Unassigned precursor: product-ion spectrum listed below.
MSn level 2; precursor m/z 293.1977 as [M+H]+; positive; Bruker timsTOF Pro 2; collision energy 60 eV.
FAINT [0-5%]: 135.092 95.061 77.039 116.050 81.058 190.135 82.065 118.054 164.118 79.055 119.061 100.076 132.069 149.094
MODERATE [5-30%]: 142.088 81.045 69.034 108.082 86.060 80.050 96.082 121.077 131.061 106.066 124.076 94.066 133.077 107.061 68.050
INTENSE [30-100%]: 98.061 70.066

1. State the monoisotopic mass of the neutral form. 292.1899
2. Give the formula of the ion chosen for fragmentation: C15H25N4O2+
3. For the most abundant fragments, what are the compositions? 142.088 C7H12NO2+; 98.061 C5H8NO+; 70.066 C4H8N+
4. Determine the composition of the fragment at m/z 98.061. C5H8NO+
5. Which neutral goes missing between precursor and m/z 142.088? C8H13N3
6. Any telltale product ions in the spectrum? 70.066 = pyrrolinium (proline/pyrrolidine immonium)
7. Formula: C15H24N4O2
8. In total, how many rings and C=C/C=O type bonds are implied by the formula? 6
9. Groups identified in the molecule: lactam; alcohol; tertiary amine; piperidine; pyrazole
10. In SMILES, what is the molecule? O=C1CCCN1CC(O)CN1CCCC(c2ccn[nH]2)C1
